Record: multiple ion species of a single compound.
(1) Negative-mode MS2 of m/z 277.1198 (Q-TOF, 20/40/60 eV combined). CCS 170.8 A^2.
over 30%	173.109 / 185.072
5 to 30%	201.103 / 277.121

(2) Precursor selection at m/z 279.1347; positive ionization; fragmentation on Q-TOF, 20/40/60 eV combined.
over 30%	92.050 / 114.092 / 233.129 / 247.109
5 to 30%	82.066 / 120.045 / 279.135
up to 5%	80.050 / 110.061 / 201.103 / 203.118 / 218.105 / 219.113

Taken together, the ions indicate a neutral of 278.1271 from 277.1198 as [M-H]-; 278.1274 from 279.1347 as [M+H]+.
FORMULA	C14H18N2O4
FRAGMENTS	from the [M-H]- precursor, 201.103 C12H13N2O-; 185.072 C11H9N2O-; 173.109 C11H13N2-
SMILES	COCC1(C(=O)O)CCCN1C(=O)c1ncccc1C
